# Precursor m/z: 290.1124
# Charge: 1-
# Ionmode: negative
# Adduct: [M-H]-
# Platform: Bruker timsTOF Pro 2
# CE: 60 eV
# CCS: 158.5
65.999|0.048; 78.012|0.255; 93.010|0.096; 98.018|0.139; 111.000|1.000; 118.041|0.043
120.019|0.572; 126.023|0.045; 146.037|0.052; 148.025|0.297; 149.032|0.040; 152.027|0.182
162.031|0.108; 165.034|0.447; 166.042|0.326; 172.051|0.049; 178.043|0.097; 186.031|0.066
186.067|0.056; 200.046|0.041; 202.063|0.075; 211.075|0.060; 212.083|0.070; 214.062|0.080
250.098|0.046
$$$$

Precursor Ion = C12H15F3N3O2-
Fragments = 186.067 C10H8N3O-, 166.042 C7H5FN3O-, 152.027 C6H3FN3O-, 148.025 C5H3F3N2-, 120.019 C5H2N3O-
Formula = C12H16F3N3O2
Groups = amide; alcohol; piperidine; pyrazole; trifluoromethyl
Smiles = Cc1[nH]nc(C(F)(F)F)c1C(=O)N1CCCC(C)(O)C1
